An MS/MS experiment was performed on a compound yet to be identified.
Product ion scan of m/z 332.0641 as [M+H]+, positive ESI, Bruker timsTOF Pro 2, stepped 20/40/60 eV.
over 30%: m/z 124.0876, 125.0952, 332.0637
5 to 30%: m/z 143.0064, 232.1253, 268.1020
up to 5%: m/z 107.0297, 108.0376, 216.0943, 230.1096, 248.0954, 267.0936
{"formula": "C13H15ClFN3O2S", "smiles": "CCc1nnc(CS(=O)(=O)Cc2ccc(F)cc2Cl)n1C"}
